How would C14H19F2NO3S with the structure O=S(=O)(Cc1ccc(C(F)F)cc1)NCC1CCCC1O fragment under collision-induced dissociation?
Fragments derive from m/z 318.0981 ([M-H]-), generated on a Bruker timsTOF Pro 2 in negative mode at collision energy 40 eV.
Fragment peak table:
mz:298.0909 relInt:5 ion:C14H17FNO3S-, mz:234.1300 relInt:22, mz:220.0253 relInt:18 ion:C8H8F2NO2S-, mz:200.0191 relInt:10 ion:C8H7FNO2S-, mz:159.0355 relInt:2 ion:C6H9NO2S-, mz:158.0977 relInt:9, mz:137.0410 relInt:7, mz:136.0568 relInt:100, mz:121.0451 relInt:10 ion:C8H6F-, mz:118.0651 relInt:3, mz:116.0503 relInt:2, mz:112.0761 relInt:18 ion:C6H10NO-, mz:102.0021 relInt:5 ion:C3H4NOS-, mz:94.0669 relInt:4, mz:91.9816 relInt:15 ion:CH2NO2S-, mz:83.0505 relInt:16 ion:C5H7O-, mz:81.0351 relInt:6 ion:C5H5O-, mz:79.9571 relInt:2 ion:O3S-, mz:78.9746 relInt:67 ion:HNO2S-, mz:63.9641 relInt:12 ion:O2S-
